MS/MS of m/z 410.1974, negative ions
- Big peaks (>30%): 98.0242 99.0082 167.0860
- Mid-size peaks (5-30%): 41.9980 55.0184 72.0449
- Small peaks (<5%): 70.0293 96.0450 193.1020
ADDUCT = [M-H]-
CANDIDATE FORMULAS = C15H31FN5O5P (0.0 ppm), C24H29NO5 (+0.3 ppm), C11H28F3N7O6 (-1.6 ppm), C14H31Cl2N9O (+4.4 ppm); 35 CHNOPSFCl formulas within 5 ppm
FORMULA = C24H29NO5
FRAGMENTS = 167.0860 C13H11-, 99.0082 C4H3O3-, 98.0242 C4H4NO2-
CLASS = Biphenyls and derivatives
SMILES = CCOC(=O)C(C)CC(Cc1ccc(-c2ccccc2)cc1)NC(=O)CCC(=O)O
NAME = Sacubitril
INSTRUMENT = Orbitrap ID-X
COLLISION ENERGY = 60% (normalized)
